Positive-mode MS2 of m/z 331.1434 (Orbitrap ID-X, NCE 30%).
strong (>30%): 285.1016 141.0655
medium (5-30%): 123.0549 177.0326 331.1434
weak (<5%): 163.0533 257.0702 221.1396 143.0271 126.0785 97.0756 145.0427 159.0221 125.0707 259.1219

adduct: [M+H]+
fragments: 285.1016 C11H17N4O3S+; 177.0326 C5H9N2O3S+; 163.0533 C5H11N2O2S+; 141.0655 C6H9N2O2+; 123.0549 C6H7N2O+
formula: C13H22N4O4S
groups: sulfonamide; carbamate; imidazole
smiles: CCOC(=O)N1CCCN(S(=O)(=O)c2cn(C)c(C)n2)CC1
